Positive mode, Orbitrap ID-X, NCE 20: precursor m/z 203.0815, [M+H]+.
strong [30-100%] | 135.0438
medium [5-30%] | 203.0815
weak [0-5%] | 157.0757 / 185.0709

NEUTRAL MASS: 202.0742
FORMULA: C11H10N2O2
SMILES: O=C(O)c1cccc(Cn2cccn2)c1
